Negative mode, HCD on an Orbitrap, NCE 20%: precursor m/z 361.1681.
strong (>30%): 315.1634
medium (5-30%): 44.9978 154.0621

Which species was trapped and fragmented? [M+HCOO]-
What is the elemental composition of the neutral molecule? C17H21FN4O
Formula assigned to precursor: C18H22FN4O3-
What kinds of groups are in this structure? tertiary amine, nitrile, urea, benzene ring, pyrrolidine, aryl fluoride
Identify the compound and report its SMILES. N(C(=O)N1CCC(CN2CCCC2)C1)c1ccc(F)c(C#N)c1
